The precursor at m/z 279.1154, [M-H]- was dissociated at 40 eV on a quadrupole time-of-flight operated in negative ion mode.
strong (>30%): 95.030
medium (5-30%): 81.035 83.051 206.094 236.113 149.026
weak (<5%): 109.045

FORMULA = C14H17FN2O3
PRECURSOR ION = C14H16FN2O3-
FRAGMENTS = 149.026 C8H5O3-, 109.045 C7H6F-, 95.030 C6H4F-, 83.051 C5H7O-, 81.035 C5H5O-
GROUPS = amide; benzene ring; aryl fluoride
SMILES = NC(=O)C(NC(=O)C1CCCCO1)c1ccc(F)cc1
NAME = 2-(4-fluorophenyl)-2-[(oxan-2-yl)formamido]acetamide
